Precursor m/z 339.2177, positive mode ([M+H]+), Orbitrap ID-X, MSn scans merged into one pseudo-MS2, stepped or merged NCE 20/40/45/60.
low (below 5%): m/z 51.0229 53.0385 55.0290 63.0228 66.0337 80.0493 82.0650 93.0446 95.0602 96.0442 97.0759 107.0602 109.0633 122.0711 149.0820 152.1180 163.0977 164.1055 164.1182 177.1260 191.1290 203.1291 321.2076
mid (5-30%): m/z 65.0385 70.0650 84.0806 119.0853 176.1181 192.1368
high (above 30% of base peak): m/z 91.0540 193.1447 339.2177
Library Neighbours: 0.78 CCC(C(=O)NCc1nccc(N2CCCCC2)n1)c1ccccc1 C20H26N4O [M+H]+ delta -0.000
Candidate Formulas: C10H24F2N10O (+0.5 ppm), C20H34S2 (+0.7 ppm), C20H26N4O (-0.7 ppm), C12H28ClFN8 (-1.6 ppm), C13H23FN10 (+3.9 ppm); 12 CHNOPSFCl formulas within 5 ppm
Formula: C20H26N4O
Smiles: CCC(C(=O)NCc1cc(C)nc(N2CCCC2)n1)c1ccccc1
